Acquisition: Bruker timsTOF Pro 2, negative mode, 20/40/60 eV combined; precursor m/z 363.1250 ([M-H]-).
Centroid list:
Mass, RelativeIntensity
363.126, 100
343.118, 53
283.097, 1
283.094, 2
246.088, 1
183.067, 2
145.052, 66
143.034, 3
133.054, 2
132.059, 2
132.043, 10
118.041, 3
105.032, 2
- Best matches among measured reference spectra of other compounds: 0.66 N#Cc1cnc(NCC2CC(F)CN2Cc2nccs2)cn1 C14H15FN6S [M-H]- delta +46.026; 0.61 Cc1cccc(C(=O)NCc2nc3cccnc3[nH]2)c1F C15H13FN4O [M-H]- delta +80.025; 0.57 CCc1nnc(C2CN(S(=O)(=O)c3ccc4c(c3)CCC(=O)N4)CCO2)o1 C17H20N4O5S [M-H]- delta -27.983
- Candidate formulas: C18H16F4N4 (+3.2 ppm), C12H18F2N6O5 (+4.4 ppm), C13H22F5N2O2P (-4.5 ppm); 106 CHNOPSFCl formulas within 10 ppm
- Formula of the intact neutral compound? C18H16F4N4
- What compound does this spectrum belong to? 4-fluoro-1-{7H-pyrrolo[2,3-d]pyrimidin-4-yl}-4-[2-(trifluoromethyl)phenyl]piperidine
- Propose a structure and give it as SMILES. FC(F)(F)c1ccccc1C1(F)CCN(c2ncnc3[nH]ccc23)CC1
